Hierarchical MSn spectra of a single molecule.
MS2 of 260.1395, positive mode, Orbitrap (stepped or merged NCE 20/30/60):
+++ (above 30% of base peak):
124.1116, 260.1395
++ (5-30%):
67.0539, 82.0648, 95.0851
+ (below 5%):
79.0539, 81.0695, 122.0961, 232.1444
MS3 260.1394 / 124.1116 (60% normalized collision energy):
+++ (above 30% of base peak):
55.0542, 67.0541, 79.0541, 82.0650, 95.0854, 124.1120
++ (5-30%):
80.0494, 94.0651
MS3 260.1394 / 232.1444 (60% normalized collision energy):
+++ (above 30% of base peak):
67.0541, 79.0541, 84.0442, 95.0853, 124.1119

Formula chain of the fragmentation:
C14H18N3O2+, minus C6H4N2O2 gives C8H14N+
C14H18N3O2+, minus CO gives C13H18N3O+
Adduct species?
[M+H]+
Chemical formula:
C14H17N3O2
Which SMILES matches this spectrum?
c1(-c2noc(C34CCCCC3NCC4)n2)ccoc1
